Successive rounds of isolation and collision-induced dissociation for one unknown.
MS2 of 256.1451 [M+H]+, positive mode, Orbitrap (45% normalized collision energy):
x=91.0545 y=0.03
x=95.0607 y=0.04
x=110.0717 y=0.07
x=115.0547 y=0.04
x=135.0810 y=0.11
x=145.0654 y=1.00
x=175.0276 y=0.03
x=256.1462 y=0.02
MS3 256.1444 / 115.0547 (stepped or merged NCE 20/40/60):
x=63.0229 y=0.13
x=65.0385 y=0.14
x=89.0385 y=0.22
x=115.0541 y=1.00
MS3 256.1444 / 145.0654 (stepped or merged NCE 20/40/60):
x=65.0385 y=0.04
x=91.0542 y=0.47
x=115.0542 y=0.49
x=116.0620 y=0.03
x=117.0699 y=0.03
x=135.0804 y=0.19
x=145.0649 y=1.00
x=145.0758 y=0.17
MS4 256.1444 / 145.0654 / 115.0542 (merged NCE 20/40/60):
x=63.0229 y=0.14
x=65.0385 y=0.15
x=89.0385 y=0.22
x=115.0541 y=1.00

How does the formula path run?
C15H18N3O+, minus C6H11N3O gives C9H7+
C15H18N3O+, minus C5H9N3 gives C10H9O+, minus CH2O gives C9H7+
Formula: C15H17N3O
Smiles: Cc1n[nH]c(C)c1NC(=O)c1ccc2c(c1)CCC2
